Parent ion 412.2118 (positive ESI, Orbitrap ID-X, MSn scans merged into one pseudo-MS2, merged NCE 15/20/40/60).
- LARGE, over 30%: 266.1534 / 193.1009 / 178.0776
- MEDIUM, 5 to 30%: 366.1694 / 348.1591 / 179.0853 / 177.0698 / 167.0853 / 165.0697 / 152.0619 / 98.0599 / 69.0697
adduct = [M+H]+
candidate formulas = C24H29NO5 (-0.1 ppm), C19H30ClN5O3 (+2.0 ppm), C18H35Cl2N3O3 (-2.5 ppm); 35 CHNOPSFCl formulas within 5 ppm
formula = C24H29NO5
class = Benzene and substituted derivatives / Biphenyls and derivatives
groups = carboxylic acid, ester, amide, benzene ring
name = Sacubitril
smiles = CCOC(=O)C(C)CC(Cc1ccc(-c2ccccc2)cc1)NC(=O)CCC(=O)O
